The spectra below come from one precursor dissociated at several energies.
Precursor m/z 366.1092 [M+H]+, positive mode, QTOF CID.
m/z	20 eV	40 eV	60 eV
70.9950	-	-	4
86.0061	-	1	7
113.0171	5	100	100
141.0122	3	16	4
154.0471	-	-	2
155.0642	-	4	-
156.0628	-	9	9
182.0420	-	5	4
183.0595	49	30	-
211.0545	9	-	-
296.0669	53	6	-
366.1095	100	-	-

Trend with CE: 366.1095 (C17H18F2N3O2S+) dominant early, 113.0171 (C4H5N2S+) dominant late.
Neutral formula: C17H17F2N3O2S. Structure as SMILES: CC(C)C(=O)Nc1nc(CC(=O)N2CCc3c(F)cc(F)cc32)cs1.
